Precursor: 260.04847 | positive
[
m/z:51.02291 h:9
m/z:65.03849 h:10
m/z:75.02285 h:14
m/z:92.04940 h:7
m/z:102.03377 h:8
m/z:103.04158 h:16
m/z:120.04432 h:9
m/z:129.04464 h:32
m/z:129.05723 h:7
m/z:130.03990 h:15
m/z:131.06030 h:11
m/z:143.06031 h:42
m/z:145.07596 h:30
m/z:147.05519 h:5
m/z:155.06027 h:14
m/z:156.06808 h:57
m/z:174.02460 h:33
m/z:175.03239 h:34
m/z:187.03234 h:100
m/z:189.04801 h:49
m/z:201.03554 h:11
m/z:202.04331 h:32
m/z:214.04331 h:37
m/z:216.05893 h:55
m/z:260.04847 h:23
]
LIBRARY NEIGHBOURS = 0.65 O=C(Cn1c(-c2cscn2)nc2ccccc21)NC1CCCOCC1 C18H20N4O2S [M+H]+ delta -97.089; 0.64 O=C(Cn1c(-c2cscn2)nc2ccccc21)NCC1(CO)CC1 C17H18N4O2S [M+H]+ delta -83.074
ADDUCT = [M+H]+
FORMULA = C12H9N3O2S
FRAGMENTS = 216.05893 C11H10N3S+; 214.04331 C11H8N3S+; 143.06031 C9H7N2+
GROUPS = benzene ring, imidazole, thiazole
NAME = [2-(1,3-thiazol-4-yl)-1H-benzimidazol-1-yl]acetic acid
SMILES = s1cnc(-c2[nH]c3ccccc3[n+]2CC(=O)[O-])c1
INSTRUMENT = Orbitrap ID-X, MSn scans merged into one pseudo-MS2
COLLISION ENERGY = stepped or merged NCE 20/40/45/60
